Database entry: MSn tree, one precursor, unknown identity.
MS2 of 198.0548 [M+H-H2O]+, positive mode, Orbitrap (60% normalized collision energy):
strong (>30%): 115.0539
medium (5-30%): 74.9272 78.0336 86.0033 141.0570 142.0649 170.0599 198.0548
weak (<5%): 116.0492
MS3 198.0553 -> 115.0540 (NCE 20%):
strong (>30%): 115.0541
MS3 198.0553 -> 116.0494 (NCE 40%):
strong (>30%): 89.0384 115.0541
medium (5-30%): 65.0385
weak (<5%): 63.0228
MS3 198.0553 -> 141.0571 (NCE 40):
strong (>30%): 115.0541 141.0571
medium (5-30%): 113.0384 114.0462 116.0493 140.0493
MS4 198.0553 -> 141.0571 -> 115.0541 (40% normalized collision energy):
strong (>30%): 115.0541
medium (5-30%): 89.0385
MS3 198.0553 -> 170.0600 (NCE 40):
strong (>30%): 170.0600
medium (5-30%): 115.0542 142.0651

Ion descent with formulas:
C12H8NO2+ -(C2HO2)-> C10H7N+ -(CN)-> C9H7+
C12H8NO2+ -(CO)-> C11H8NO+
FORMULA: C12H9NO3
SMILES: O=C(O)c1ncccc1Oc1ccccc1
